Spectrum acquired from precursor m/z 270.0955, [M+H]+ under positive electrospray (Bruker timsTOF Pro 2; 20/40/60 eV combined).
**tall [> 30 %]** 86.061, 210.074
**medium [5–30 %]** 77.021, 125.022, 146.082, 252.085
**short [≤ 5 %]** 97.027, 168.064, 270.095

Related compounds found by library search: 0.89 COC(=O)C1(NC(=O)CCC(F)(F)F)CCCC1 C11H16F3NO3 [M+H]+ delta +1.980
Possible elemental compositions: C10H14F3NO4 (+2.7 ppm), C8H19N3O3S2 (+5.4 ppm), C12H15NO6 (-6.4 ppm), C9H12FN7S (+8.7 ppm), C10H15ClF3N3 (-9.1 ppm); 20 CHNOPSFCl formulas within 10 ppm
Which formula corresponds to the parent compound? C10H14F3NO4
Annotate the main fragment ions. 252.085 C10H13F3NO3+; 210.074 C8H11F3NO2+; 125.022 C4H4F3O+; 86.061 C4H8NO+; 77.021 C3H3F2+
Losses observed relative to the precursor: H2O (water) to 252.085; C2H4O2 (acetic acid) to 210.074
Any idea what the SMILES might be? FC(F)(F)CCC(=O)N1CCOCC1CC(=O)O
Compound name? 2-[4-(4,4,4-trifluorobutanoyl)morpholin-3-yl]acetic acid
